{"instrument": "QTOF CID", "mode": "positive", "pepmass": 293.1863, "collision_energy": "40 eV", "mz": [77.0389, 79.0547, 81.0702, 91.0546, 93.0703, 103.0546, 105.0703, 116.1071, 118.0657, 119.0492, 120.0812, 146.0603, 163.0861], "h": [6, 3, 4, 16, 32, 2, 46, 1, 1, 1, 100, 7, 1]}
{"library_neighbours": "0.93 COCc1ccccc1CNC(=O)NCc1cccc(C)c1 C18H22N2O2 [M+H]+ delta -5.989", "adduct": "[M+H]+", "formula": "C16H24N2O3", "precursor_ion": "C16H25N2O3+", "fragments": "146.0603 C9H8NO+; 120.0812 C8H10N+; 105.0703 C8H9+; 93.0703 C7H9+; 91.0546 C7H7+; 81.0702 C6H9+; 79.0547 C6H7+; 77.0389 C6H5+", "diagnostic_ions": "91.0546 = benzyl/tropylium; 77.0389 = phenyl", "groups": "methoxy; urea; benzene ring", "smiles": "COCc1ccccc1CNC(=O)NC1CCOC(C)C1"}
